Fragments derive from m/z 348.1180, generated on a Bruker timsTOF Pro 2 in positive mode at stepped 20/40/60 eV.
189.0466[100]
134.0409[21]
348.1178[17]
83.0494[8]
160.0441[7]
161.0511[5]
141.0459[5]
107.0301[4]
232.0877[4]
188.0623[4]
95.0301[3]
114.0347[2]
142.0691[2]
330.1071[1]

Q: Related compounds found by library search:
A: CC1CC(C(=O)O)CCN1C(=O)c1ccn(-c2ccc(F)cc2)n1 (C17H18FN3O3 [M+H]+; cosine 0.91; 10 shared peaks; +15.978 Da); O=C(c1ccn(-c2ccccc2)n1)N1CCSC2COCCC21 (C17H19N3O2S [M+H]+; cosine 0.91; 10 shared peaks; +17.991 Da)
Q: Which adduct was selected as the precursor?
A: [M+H]+
Q: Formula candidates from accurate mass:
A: C11H17F4N3O5 (+0.8 ppm), C25H14FN (-0.9 ppm), C19H22ClNOS (-1.0 ppm), C17H18FN3O2S (+1.0 ppm), C11H24Cl2FN5S (-1.8 ppm); 77 CHNOPSFCl formulas within 10 ppm
Q: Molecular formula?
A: C17H18FN3O2S
Q: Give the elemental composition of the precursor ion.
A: C17H19FN3O2S+
Q: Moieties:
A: amide; thioether; benzene ring; pyrazole; aryl fluoride
Q: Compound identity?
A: 1-(4-fluorophenyl)-3-{octahydropyrano[3,4-b][1,4]thiazine-1-carbonyl}-1H-pyrazole
Q: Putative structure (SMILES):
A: O=C(c1ccn(-c2ccc(F)cc2)n1)N1CCSC2COCCC21
